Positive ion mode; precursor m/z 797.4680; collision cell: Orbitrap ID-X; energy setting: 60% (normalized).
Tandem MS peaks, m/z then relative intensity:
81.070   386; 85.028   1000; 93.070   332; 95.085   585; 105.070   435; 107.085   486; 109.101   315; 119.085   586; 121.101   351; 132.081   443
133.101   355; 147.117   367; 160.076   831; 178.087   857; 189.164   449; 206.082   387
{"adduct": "[M+H]+", "formula": "C42H68O14", "precursor_ion": "C42H69O14+", "fragments": "189.164 C14H21+; 119.085 C9H11+; 107.085 C8H11+; 95.085 C7H11+; 85.028 C4H5O2+", "rdbe": "9", "smiles": "CC1(C)CCC2(C(=O)O)CCC3(C)C(=CCC4C5(C)CCC(OC6OC(CO)C(O)C(O)C6OC6OC(CO)C(O)C(O)C6O)C(C)(CO)C5CCC43C)C2C1", "name": "(3beta,5xi,9xi)-3-{[2-O-(beta-D-Glucopyranosyl)-beta-D-glucopyranosyl]oxy}-23-hydroxyolean-12-en-28-oic acid"}
